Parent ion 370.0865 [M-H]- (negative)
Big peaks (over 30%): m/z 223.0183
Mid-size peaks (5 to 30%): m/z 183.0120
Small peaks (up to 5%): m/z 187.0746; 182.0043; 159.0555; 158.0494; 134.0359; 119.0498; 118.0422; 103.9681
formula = C18H17N3O4S
rdbe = 12
smiles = Cc1ccc(-c2nnc(NS(=O)(=O)c3ccc4c(c3)CCO4)o2)c(C)c1
instrument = Bruker timsTOF Pro 2
collision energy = 40 eV
ccs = 203.6
